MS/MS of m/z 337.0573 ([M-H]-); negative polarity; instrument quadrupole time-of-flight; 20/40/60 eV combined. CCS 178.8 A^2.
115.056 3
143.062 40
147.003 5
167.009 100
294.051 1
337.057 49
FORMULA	C17H11FN4OS
FRAGMENTS	167.009 C7H4FN2S-; 147.003 C7H3N2S-; 143.062 C9H7N2-
SMILES	O=C(Nc1nc2ccc(F)cc2s1)c1c[nH]nc1-c1ccccc1
